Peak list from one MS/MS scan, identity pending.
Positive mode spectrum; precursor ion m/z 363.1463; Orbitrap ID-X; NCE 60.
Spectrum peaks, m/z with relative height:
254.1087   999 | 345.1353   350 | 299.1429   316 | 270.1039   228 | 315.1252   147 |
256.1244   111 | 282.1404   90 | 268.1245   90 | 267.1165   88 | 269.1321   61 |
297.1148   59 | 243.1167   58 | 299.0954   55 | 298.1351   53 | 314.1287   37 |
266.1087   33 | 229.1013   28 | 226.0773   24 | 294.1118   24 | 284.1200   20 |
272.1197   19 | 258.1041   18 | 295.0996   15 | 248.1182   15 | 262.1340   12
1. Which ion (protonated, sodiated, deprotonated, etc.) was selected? [M+H]+
2. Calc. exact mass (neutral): 362.1390
3. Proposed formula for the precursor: C17H20FN4O4+
4. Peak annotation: 345.1353 C17H18FN4O3+, 299.1429 C17H18FN3O+, 254.1087 C15H13FN3+
5. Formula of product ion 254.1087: C15H13FN3+
6. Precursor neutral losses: H2O (water) to 345.1353
7. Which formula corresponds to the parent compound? C17H19FN4O4
8. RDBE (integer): 10
9. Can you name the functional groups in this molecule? alcohol, aniline nitrogen, nitro, benzene ring, pyrimidine, aryl fluoride
10. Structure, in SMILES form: CC(C)(O)c1ncc(-c2cc([N+](=O)[O-])c(N)c(C3CCCO3)c2F)cn1
